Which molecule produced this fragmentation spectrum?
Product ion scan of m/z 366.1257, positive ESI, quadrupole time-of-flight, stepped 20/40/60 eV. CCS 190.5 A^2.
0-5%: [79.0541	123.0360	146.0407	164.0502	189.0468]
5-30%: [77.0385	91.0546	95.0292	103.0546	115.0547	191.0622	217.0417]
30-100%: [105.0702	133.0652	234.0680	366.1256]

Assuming [M+H]+, what neutral mass results? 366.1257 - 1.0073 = 365.1184 Da.
106 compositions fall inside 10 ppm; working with C20H16FN3O3 (+2.3 ppm; RDBE 14).
With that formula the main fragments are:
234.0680 C11H9FN3O2+, loss of C9H8O
217.0417 C11H6FN2O2+, loss of C9H11NO
191.0622 C10H8FN2O+, loss of C10H9NO2
133.0652 C9H9O+, loss of C11H8FN3O2
115.0547 C9H7+, loss of C11H10FN3O3
105.0702 C8H9+, loss of C12H8FN3O3
103.0546 C8H7+, loss of C12H10FN3O3
95.0292 C6H4F+, loss of C14H13N3O3
77.0385 C6H5+, loss of C14H12FN3O3; phenyl
Our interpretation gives 1-(4-fluorophenyl)-N-[(1S,2R)-2-hydroxy-2,3-dihydro-1H-inden-1-yl]-6-oxo-1,6-dihydropyridazine-3-carboxamide (C20H16FN3O3): O=C(NC1c2ccccc2CC1O)c1ccc(=O)n(-c2ccc(F)cc2)n1
